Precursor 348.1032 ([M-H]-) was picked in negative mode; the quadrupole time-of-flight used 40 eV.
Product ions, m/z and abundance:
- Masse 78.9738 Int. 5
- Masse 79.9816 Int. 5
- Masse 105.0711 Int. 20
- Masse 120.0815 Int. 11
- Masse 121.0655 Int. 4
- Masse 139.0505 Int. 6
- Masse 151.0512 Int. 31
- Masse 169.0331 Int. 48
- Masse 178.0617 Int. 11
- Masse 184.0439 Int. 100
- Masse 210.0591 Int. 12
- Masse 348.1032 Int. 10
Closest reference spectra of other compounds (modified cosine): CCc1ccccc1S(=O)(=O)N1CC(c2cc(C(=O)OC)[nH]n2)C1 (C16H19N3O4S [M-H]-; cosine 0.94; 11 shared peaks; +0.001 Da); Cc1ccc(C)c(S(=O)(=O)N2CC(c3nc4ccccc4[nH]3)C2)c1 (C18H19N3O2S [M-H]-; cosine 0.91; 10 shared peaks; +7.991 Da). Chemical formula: C16H19N3O4S. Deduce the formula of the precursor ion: C16H18N3O4S-. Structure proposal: COC(=O)c1cc(C2CN(S(=O)(=O)c3ccc(C)cc3C)C2)n[nH]1.
